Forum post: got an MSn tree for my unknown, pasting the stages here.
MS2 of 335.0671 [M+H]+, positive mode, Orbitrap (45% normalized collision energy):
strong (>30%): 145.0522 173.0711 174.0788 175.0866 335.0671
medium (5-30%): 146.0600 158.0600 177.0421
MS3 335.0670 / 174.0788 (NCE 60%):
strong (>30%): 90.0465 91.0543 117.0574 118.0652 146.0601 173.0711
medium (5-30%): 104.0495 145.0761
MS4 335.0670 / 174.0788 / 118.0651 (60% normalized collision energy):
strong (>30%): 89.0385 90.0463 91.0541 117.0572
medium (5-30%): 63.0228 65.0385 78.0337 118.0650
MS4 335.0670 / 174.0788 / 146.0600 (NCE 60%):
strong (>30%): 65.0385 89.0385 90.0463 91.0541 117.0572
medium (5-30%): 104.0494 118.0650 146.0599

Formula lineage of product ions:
C13H14F3N2O3S+, minus C3H4F3O2S gives C10H10N2O+, minus C2H2NO gives C8H8N+
C13H14F3N2O3S+, minus C3H4F3O2S gives C10H10N2O+, minus CH2N gives C9H8NO+
{"formula": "C13H13F3N2O3S", "smiles": "O=S(=O)(CCC(F)(F)F)NCc1cncc(-c2ccco2)c1"}
